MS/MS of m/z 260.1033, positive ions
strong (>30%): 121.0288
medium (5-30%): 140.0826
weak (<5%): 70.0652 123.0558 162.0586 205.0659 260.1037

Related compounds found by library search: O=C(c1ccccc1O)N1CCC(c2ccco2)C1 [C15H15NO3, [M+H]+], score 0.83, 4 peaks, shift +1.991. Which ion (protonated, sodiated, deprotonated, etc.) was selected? [M+H]+. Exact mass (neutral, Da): 259.0957. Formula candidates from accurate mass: C13H13N3O3 (+1.3 ppm), C11H15F2N3S (+2.1 ppm), C10H14FN3O4 (-3.1 ppm), C11H10FN7 (-8.3 ppm); 21 CHNOPSFCl formulas within 10 ppm. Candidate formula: C13H13N3O3. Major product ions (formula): 140.0826 C6H10N3O+; 123.0558 C6H7N2O+; 121.0288 C7H5O2+; 70.0652 C4H8N+. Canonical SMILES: C1(NC(=O)c2ccccc2O)(c2ncon2)CCC1. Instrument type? Bruker timsTOF Pro 2. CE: 20 eV. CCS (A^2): 153.2.
